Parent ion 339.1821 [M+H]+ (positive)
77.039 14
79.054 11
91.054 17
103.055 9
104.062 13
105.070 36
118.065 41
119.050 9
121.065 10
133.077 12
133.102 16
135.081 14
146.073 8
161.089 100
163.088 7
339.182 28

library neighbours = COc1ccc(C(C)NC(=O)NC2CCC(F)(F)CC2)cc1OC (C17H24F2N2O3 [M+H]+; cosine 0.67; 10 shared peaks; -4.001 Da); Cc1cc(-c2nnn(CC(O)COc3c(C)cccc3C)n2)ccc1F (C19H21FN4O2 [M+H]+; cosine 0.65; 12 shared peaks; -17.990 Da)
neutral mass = 338.1743
candidate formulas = C19H22N4O2 (+1.6 ppm), C17H27N2O3P (-3.3 ppm), C18H26O6 (+5.6 ppm); 38 CHNOPSFCl formulas within 10 ppm
formula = C19H22N4O2
smiles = Cc1ccc(-c2nnn(CC(O)COc3ccc(C)cc3C)n2)cc1
instrument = Bruker timsTOF Pro 2
collision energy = 20/40/60 eV combined
ccs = 185.8
